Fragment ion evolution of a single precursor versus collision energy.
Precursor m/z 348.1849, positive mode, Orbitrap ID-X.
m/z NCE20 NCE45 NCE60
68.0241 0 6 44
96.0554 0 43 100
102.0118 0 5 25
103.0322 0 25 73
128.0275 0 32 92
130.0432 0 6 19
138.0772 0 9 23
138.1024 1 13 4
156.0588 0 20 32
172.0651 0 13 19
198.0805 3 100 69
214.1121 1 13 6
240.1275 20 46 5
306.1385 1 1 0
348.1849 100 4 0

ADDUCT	[M+H]+
FRAGMENTS	240.1275 C10H18N5S+; 214.1121 C8H16N5S+; 198.0805 C7H12N5S+; 172.0651 C5H10N5S+; 138.0772 C5H8N5+
FORMULA	C17H25N5OS
SMILES	CCNc1nc(NC(C)C)nc(SCCOc2ccc(C)cc2)n1
